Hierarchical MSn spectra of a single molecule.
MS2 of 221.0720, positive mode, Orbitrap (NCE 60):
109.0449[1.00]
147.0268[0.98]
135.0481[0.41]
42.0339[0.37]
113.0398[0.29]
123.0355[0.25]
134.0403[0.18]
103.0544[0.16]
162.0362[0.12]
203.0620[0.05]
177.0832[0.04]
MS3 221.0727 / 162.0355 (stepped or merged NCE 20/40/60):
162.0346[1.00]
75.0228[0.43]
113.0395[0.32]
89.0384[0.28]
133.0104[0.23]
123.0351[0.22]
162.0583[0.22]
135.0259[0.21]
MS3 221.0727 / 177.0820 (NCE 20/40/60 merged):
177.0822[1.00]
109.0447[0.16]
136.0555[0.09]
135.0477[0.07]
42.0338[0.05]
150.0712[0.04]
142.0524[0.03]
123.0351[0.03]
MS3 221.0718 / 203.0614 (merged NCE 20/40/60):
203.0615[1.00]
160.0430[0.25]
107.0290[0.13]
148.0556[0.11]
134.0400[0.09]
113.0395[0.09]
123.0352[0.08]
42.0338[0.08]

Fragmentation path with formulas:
C11H10FN2O2+, minus C2H5NO gives C9H5FNO+
C11H10FN2O2+, minus CO2 gives C10H10FN2+
C11H10FN2O2+, minus H2O gives C11H8FN2O+
Identify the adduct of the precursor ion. [M+H]+. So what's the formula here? C11H9FN2O2. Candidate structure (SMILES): Cc1nn(-c2cccc(F)c2)cc1C(=O)O.
